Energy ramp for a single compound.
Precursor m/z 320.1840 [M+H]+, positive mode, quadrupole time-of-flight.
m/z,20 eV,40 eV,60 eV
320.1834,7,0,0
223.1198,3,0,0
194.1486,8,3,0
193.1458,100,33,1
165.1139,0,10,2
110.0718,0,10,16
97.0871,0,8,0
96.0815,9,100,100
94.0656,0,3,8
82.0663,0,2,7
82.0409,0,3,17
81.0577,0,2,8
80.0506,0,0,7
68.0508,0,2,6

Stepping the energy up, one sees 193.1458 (C10H17N4+) lose its lead to 96.0815 (C6H10N+).
{"fragments": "193.1458 C10H17N4+, 110.0718 C5H8N3+, 96.0815 C6H10N+, 82.0409 C3H4N3+", "formula": "C14H21N7O2", "name": "methyl 1-{1-[(1-ethyl-1H-1,2,4-triazol-5-yl)methyl]piperidin-3-yl}-1H-1,2,3-triazole-4-carboxylate", "smiles": "CCn1ncnc1CN1CCCC(n2cc(C(=O)OC)nn2)C1"}
